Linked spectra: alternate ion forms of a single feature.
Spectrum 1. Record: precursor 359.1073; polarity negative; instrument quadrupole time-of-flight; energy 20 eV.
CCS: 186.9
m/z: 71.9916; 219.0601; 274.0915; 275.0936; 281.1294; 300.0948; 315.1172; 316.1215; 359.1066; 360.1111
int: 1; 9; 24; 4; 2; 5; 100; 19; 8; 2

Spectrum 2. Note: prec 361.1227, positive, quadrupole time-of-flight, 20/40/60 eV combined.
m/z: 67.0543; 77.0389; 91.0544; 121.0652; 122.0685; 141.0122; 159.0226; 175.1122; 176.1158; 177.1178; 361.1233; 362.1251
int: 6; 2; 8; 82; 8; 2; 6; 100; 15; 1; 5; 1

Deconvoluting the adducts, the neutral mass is 360.1146 from 359.1073 as [M-H]-; 360.1154 from 361.1227 as [M+H]+.
Which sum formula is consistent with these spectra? C18H20N2O4S. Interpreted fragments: from the [M+H]+ precursor, 175.1122 C12H15O+, 159.0226 C5H7N2O2S+, 121.0652 C8H9O+, 91.0544 C7H7+, 67.0543 C5H7+. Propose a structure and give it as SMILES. COc1cccc(C2(C(=O)NCc3nc(C(=O)O)cs3)CCCC2)c1. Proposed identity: 2-({[1-(3-methoxyphenyl)cyclopentyl]formamido}methyl)-1,3-thiazole-4-carboxylic acid.
